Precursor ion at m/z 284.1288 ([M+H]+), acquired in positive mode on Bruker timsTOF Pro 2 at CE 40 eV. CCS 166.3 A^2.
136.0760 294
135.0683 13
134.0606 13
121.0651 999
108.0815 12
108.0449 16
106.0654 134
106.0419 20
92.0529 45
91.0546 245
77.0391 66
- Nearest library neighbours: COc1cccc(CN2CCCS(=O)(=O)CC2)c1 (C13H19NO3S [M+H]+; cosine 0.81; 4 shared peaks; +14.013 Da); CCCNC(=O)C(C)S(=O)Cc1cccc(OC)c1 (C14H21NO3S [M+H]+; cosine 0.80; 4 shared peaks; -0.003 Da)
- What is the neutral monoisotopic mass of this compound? 283.1208
- From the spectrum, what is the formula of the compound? C17H17NO3
- Report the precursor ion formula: C17H18NO3+
- Assign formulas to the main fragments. 136.0760 C8H10NO+; 121.0651 C8H9O+; 106.0654 C7H8N+; 91.0546 C7H7+; 77.0391 C6H5+
- SMILES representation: COc1cccc(CC(=O)N2CCOc3ccccc32)c1
- So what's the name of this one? 1-(3,4-dihydro-2H-1,4-benzoxazin-4-yl)-2-(3-methoxyphenyl)ethan-1-one
